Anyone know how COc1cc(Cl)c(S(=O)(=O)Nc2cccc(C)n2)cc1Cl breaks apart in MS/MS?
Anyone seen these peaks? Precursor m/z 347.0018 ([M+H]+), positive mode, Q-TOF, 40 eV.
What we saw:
peaks <- data.frame(mz_array = c(108.0686, 81.0574, 80.0496, 107.0607, 190.9667, 174.9716, 110.9998, 231.0321, 246.0557, 112.0076),
  intensity_array = c(100, 23, 19, 9, 7, 7, 4, 3, 2, 2),
  ann = c("C6H8N2+", NA, "C5H6N+", "C6H7N2+", NA, "C7H5Cl2O+", "C6H4Cl+", NA, NA, NA))
Ion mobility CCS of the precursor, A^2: 172.0
